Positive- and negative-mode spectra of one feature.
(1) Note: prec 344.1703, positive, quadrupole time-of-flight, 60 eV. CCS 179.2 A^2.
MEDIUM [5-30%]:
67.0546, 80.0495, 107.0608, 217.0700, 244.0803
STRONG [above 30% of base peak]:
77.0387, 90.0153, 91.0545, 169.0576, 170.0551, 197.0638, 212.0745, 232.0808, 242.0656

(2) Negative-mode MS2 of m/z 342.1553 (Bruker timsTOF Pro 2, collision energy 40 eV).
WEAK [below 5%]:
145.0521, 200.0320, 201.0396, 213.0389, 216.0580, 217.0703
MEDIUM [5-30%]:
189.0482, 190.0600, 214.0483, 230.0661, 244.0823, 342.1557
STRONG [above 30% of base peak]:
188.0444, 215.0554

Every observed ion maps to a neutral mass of 343.1630 from 344.1703 as [M+H]+, 343.1626 from 342.1553 as [M-H]-.
Q: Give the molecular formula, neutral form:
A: C15H20F3N5O
Q: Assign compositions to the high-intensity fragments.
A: from the [M-H]- precursor, 244.0823 C9H9F3N5-, 230.0661 C8H7F3N5-, 215.0554 C8H6F3N4-, 201.0396 C7H4F3N4-
Q: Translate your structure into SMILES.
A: Cc1c(NCC2(O)CCCCC2)nn2c(C(F)(F)F)nnc2c1C
